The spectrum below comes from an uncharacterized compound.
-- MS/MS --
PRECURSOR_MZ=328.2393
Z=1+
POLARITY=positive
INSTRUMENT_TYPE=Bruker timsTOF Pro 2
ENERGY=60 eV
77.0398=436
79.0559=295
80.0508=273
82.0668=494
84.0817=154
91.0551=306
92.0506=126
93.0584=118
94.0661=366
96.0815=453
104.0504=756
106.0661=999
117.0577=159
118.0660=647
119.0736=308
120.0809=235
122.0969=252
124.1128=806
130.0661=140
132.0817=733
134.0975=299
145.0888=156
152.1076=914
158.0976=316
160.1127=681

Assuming [M+H]+, what neutral mass results? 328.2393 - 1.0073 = 327.2320 Da.
With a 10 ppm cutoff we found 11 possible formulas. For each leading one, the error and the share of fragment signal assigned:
C17H30FN3O2 -0.6 ppm, 61%
C18H34NO2P -2.1 ppm, 61%
C20H29N3O +2.9 ppm, 92%
C13H26FN9 +7.7 ppm, 88%
The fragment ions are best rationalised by C20H29N3O (delta +2.9 ppm, RDBE 8).
Breaking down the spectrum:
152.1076 C9H14NO+, loss of C11H16N2
132.0817 C9H10N+, loss of C11H20N2O
124.1128 C8H14N+, loss of C12H16N2O
106.0661 C7H8N+, loss of C13H22N2O
104.0504 C7H6N+, loss of C13H24N2O
Identified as C1CN(C2CC2)CCC1C(=O)NC1CCN(c2ccccc2)CC1 (molecular formula C20H29N3O).
